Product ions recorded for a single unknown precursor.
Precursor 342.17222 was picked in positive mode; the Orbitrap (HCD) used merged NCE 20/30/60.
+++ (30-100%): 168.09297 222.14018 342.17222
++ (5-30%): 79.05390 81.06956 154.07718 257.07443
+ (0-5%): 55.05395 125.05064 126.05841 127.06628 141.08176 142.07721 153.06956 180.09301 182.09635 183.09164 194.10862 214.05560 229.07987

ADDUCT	[M+H]+
FORMULA	C18H20FN5O
GROUPS	aniline nitrogen, nitrile, pyridine, piperidine, pyrimidine, aryl fluoride
SMILES	C(C)c1ncnc(N2CCCC(COc3cc(C#N)ccn3)C2)c1F
